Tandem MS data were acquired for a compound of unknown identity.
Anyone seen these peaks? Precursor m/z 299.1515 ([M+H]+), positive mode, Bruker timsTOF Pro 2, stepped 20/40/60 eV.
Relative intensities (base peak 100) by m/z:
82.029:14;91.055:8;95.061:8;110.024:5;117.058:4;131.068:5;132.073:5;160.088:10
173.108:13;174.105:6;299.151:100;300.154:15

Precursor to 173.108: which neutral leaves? C5H6N2O2. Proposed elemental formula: C16H18N4O2. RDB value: 10. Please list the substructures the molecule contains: amide, pyrrolidine, pyrazole. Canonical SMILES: Cc1cc(C(=O)N2C3C=C(c4ccnn4C)CC2CC3)on1.
